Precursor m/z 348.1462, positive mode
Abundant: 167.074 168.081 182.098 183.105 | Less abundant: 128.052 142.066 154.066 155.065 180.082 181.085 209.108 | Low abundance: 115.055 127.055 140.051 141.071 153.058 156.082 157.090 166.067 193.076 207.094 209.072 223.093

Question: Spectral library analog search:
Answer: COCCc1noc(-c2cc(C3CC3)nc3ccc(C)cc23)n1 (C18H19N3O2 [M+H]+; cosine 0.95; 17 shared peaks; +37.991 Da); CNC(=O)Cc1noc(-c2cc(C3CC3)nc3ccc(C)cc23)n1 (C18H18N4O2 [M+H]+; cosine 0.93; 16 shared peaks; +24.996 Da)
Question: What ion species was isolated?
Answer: [M+H]+
Question: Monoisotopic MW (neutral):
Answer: 347.1382
Question: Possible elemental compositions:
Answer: C19H17N5O2 (+2.0 ppm), C15H22FNO7 (+2.6 ppm), C13H28Cl2FN3S (+7.0 ppm), C10H25N3O8S (+7.7 ppm), C24H17N3 (-9.6 ppm); 64 CHNOPSFCl formulas within 10 ppm
Question: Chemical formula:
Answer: C19H17N5O2
Question: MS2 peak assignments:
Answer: 183.105 C13H13N+, 182.098 C13H12N+, 180.082 C13H10N+, 168.081 C12H10N+, 167.074 C12H9N+, 166.067 C12H8N+, 154.066 C11H8N+, 142.066 C10H8N+
Question: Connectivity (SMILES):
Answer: Cc1ccc2nc(C3CC3)cc(-c3nc(Cc4noc(C)n4)no3)c2c1
Question: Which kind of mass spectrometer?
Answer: Bruker timsTOF Pro 2
Question: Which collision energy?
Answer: 60 eV
Question: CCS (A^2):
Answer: 189.5
